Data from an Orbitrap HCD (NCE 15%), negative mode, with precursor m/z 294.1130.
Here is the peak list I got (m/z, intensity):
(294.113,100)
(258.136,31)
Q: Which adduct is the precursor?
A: [M+Cl]-
Q: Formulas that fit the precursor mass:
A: C13H17N5O (+1.1 ppm), C13H25NS2 (+2.9 ppm), C10H18FN5O2 (-3.3 ppm)
Q: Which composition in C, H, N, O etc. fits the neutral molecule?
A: C13H17N5O
Q: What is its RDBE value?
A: 8
Q: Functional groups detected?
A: amide; secondary amine; piperidine; imidazole; pyrimidine
Q: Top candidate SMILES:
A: CC1NCCCC1NC(=O)c1cnc2nccn2c1
